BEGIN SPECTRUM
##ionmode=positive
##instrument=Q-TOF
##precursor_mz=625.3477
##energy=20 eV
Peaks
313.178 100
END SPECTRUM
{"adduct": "[2M+H]+", "neutral_mass": "312.1699", "formula": "C16H20N6O", "fragments": "313.178 C16H21N6O+"}
